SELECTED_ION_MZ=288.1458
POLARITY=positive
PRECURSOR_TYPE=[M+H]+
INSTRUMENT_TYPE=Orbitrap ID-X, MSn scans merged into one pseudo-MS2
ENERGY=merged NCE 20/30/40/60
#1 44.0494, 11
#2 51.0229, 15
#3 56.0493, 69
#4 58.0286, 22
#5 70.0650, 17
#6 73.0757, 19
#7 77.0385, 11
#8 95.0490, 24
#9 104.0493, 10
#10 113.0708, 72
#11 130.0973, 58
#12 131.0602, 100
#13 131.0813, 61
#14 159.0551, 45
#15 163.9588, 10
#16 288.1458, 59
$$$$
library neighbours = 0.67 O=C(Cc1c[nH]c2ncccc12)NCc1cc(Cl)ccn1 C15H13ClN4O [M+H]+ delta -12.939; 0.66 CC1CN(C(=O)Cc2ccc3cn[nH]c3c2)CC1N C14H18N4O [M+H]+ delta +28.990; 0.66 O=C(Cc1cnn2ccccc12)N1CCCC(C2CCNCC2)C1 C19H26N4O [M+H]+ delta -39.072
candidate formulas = C14H17N5O2 (+1.0 ppm), C14H25NOS2 (+2.7 ppm), C11H18FN5O3 (-2.9 ppm), C9H18ClN9 (+4.0 ppm), C12H22N3O3P (-4.7 ppm); 9 CHNOPSFCl formulas within 5 ppm
formula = C14H17N5O2
fragments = 131.0602 C8H7N2+, 113.0708 C5H9N2O+, 56.0493 C3H6N+
rdbe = 9
smiles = CNC(=O)NC1CN(C(=O)Cc2ccc3cn[nH]c3c2)C1
